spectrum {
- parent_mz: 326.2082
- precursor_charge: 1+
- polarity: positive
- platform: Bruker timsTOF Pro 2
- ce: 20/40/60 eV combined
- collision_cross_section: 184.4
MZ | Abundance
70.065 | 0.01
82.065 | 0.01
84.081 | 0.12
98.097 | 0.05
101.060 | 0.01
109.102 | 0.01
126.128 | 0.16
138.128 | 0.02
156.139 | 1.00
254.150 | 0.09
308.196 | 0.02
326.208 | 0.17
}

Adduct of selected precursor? [M+H]+. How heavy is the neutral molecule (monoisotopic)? 325.2002. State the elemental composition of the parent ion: C16H28N3O4+. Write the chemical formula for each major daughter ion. 254.150 C12H20N3O3+, 156.139 C9H18NO+, 126.128 C8H16N+, 98.097 C6H12N+, 84.081 C5H10N+. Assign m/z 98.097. C6H12N+. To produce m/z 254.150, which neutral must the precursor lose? C4H8O. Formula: C16H27N3O4. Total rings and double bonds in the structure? 5. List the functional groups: methoxy; tertiary amine; morpholine. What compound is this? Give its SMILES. COC1(c2nnc(CN3CC(C)(C)OC(C)(C)C3)o2)CCOC1.
